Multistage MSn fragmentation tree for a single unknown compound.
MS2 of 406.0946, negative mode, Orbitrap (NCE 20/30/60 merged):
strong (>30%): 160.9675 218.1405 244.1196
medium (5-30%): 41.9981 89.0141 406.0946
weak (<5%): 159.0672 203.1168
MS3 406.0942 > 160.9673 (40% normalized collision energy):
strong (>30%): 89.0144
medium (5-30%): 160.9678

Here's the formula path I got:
C17H18Cl2N7O- -(C12H15N5O)-> C5H3Cl2N2-
Which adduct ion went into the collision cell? [M-H]-. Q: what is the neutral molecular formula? C17H19Cl2N7O. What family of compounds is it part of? Organoheterocyclic compounds > Pyrazolopyridines. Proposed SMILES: Cc1nn(C)c2nc(NNC(=O)Nc3cc(Cl)nc(Cl)c3)cc(C(C)C)c12.
